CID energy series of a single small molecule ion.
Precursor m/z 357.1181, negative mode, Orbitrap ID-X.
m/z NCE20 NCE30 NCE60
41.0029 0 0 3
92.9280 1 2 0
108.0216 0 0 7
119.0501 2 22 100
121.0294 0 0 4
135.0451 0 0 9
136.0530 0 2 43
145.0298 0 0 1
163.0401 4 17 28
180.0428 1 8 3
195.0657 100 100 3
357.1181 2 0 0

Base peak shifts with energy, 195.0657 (C10H11O4-) first, then 119.0501 (C8H7O-) at the top of the ramp.
Ion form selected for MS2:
[M-H]-
Product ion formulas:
195.0657 C10H11O4-; 163.0401 C9H7O3-; 136.0530 C8H8O2-; 119.0501 C8H7O-
Composition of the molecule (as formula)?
C16H22O9
Compound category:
Carbohydrates and carbohydrate conjugates
What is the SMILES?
COc1c(CCC(=O)O)cccc1OC1OC(CO)C(O)C(O)C1O
